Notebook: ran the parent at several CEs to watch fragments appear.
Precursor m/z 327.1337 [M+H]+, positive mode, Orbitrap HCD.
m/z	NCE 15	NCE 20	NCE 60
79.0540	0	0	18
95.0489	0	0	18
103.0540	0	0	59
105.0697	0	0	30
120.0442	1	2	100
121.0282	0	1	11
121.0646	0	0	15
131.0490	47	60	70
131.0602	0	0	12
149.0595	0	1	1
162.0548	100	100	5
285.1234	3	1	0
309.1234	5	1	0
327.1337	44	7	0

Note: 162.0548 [C9H8NO2+] is the top peak at low CE, replaced by 120.0442 [C7H6NO+] once the energy is high.
Question: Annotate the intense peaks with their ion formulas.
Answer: 162.0548 C9H8NO2+, 131.0602 C8H7N2+, 131.0490 C9H7O+, 121.0646 C8H9O+, 121.0282 C7H5O2+, 120.0442 C7H6NO+, 105.0697 C8H9+, 103.0540 C8H7+
Question: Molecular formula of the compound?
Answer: C18H18N2O4
Question: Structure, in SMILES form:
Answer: CC(=O)Nc1ccc(C(=O)NCCc2ccc(C(=O)O)cc2)cc1
